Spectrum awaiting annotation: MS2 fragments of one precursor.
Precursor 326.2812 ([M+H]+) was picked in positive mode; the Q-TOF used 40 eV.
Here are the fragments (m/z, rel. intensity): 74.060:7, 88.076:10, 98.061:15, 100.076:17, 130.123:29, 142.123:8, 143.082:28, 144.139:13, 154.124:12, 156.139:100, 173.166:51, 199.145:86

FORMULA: C18H35N3O2
SMILES: C1COC(CNC(=O)NCCC2CCCCC2)CN1CC(C)C
NAME: 1-(2-cyclohexylethyl)-3-{[4-(2-methylpropyl)morpholin-2-yl]methyl}urea
